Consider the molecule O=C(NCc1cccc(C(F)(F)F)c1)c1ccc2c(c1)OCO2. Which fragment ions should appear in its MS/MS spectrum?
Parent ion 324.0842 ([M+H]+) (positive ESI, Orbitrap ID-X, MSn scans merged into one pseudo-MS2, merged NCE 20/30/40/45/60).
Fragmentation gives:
**MAJOR** 109.0447 [C7H6F+] 159.0415 [C8H6F3+]
**MODERATE** 57.0134 63.0228 [C5H3+] 65.0385 [C5H5+] 83.0290 89.0384 [C7H5+] 99.0228 121.0283 [C7H5O2+] 149.0231 [C8H5O3+] 324.0849 [C16H13F3NO3+]
